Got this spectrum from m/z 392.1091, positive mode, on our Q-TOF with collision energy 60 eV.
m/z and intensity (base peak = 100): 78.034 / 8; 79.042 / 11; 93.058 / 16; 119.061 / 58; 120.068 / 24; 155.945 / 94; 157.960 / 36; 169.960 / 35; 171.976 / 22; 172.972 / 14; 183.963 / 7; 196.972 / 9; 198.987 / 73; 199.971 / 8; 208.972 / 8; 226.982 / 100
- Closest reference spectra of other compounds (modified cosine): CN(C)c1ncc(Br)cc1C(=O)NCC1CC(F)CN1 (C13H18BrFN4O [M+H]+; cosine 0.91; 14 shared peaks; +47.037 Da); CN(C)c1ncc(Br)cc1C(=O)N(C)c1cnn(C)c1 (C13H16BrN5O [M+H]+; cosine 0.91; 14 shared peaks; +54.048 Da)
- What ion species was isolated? [M+H]+
- Monoisotopic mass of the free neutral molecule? 391.1008
- Provide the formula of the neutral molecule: C17H22BrN5O
- Give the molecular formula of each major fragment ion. 226.982 C8H8BrN2O+, 198.987 C7H8BrN2+, 157.960 C5H5BrN+, 155.945 C5H3BrN+, 119.061 C7H7N2+
- What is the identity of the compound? 5-bromo-N-(1-cyclopentyl-5-methyl-1H-pyrazol-4-yl)-2-(dimethylamino)pyridine-3-carboxamide
- Molecular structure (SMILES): Cc1c(NC(=O)c2cc(Br)cnc2N(C)C)cnn1C1CCCC1
